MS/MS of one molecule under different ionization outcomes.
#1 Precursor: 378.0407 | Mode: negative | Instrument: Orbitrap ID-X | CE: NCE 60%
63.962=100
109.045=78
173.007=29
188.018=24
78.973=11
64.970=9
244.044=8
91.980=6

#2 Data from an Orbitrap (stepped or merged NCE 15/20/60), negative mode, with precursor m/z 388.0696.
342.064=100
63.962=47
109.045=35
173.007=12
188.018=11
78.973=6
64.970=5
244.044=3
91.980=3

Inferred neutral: 343.0713 from 378.0407 as [M+Cl]-, 343.0714 from 388.0696 as [M+HCOO]-
formula: C15H18FNO3S2
fragments: from the [M+Cl]- precursor, 78.973 HNO2S-; 64.970 HO2S-; 63.962 O2S-
smiles: C(C)(O)(CNS(=O)(=O)Cc1cccc(F)c1)Cc1ccsc1
